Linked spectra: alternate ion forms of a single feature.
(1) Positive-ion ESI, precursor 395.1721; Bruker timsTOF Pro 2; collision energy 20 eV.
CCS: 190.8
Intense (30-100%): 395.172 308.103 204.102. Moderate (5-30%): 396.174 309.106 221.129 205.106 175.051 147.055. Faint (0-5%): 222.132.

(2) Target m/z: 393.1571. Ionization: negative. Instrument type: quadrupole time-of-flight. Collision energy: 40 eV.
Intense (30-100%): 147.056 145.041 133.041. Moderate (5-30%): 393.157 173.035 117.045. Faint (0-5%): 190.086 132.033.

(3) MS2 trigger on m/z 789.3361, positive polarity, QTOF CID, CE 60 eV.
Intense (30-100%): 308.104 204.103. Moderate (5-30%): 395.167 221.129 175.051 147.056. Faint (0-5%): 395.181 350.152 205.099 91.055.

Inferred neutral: 394.1648 from 395.1721 as [M+H]+; 394.1644 from 393.1571 as [M-H]-; 394.1644 from 789.3361 as [2M+H]+
Question: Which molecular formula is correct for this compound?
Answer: C21H22N4O4
Question: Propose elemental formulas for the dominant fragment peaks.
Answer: from the [2M+H]+ precursor, 308.104 C17H14N3O3+; 221.129 C12H17N2O2+; 204.103 C12H14NO2+; 175.051 C9H7N2O2+; 147.056 C8H7N2O+
Question: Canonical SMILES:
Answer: O=C(Cn1c(=O)[nH]c2ccccc21)NCc1ccc(C(=O)N2CCOCC2)cc1
